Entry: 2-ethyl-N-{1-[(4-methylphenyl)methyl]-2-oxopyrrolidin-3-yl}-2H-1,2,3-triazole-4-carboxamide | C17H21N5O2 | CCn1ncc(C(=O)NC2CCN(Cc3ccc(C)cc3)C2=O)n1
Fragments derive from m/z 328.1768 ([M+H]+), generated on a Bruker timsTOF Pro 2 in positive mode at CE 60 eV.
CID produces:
m/z (Th)	Int.
77.039	24
79.055	23
96.020	5
103.055	18
105.070	100
124.051	3
